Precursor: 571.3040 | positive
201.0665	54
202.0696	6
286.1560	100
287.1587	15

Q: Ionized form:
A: [2M+H]+
Q: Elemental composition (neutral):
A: C16H19N3O2
Q: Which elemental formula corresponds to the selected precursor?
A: C32H39N6O4+
Q: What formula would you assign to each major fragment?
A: 286.1560 C16H20N3O2+, 201.0665 C11H9N2O2+
Q: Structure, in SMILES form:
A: Cc1c[nH]c(=O)n1-c1cccc(C(=O)N2CCCCC2)c1
Q: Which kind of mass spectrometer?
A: Bruker timsTOF Pro 2
Q: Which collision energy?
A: 40 eV
Q: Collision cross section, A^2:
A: 242.0
